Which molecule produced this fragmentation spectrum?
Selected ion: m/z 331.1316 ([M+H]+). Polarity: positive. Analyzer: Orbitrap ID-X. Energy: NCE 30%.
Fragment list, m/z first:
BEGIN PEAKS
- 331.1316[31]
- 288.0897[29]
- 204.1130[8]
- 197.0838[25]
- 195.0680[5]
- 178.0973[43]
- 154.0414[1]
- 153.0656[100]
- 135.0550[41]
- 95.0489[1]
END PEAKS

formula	C17H19ClN4O
groups	amide, aniline nitrogen, benzene ring, piperazine, pyrazole, aryl chloride
smiles	O=C(c1cc(C2CC2)[nH]n1)N1CCN(c2ccc(Cl)cc2)CC1
name	1-(4-CHLOROPHENYL)-4-(3-CYCLOPROPYL-1H-PYRAZOLE-5-CARBONYL)PIPERAZINE
